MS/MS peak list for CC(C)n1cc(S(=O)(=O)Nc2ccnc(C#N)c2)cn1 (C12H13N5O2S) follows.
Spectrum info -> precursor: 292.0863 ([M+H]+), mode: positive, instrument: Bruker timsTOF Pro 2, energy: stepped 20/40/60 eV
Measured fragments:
intense [>30%]: 292.087, 173.039, 130.992
moderate [5-30%]: 182.003, 118.040, 111.092, 83.025
faint [<5%]: 250.040, 120.057
